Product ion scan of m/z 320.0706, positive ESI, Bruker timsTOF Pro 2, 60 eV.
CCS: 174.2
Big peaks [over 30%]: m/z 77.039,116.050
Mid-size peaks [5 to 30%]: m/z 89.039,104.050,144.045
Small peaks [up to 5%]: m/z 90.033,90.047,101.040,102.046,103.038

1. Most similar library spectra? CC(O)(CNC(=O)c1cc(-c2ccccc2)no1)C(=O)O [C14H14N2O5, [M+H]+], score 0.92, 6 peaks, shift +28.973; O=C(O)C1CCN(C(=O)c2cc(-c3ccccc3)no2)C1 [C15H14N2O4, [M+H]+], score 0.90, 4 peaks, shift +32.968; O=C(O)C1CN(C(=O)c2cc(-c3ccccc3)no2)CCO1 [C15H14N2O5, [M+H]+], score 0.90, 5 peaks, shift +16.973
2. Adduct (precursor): [M+H]+
3. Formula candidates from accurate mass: C14H13N3O4S (+2.0 ppm), C11H20ClF2NOS2 (-3.0 ppm), C13H16Cl2FN3O (-6.7 ppm); 69 CHNOPSFCl formulas within 10 ppm
4. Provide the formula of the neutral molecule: C14H13N3O4S
5. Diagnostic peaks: 77.039 = phenyl
6. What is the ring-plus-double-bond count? 10
7. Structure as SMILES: CCS(=O)(=O)Cc1noc(-c2cc(-c3ccccc3)no2)n1
